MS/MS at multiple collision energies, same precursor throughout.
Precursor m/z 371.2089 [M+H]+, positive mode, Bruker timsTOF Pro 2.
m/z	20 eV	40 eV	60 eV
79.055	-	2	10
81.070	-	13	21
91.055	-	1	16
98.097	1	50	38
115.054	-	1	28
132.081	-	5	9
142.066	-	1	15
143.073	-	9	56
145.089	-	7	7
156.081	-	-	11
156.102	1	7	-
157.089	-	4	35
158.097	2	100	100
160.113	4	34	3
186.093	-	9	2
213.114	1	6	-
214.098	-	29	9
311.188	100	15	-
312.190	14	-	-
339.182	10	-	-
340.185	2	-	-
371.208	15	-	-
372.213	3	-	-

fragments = 311.188 C18H23N4O+, 214.098 C12H12N3O+, 98.097 C6H12N+, 91.055 C7H7+, 81.070 C6H9+
formula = C20H26N4O3
smiles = COC(=O)C1(NC(=O)Cc2nnn(-c3ccc(C)cc3)c2C)CCCCC1
